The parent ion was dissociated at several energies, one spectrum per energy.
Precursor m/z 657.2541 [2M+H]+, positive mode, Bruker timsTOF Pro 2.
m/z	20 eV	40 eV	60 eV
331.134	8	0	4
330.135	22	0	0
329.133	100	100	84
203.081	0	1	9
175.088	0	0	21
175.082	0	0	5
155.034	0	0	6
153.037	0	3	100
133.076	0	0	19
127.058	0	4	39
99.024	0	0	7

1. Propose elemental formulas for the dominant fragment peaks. 175.088 C10H11N2O+, 153.037 C8H9OS+, 133.076 C8H9N2+, 127.058 C7H11S+
2. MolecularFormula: C18H20N2O2S
3. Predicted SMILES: CCc1sc(C(=O)Nc2ccc3c(c2)CCN3C(C)=O)cc1C
4. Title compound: N-(1-acetyl-2,3-dihydro-1H-indol-5-yl)-5-ethyl-4-methylthiophene-2-carboxamide
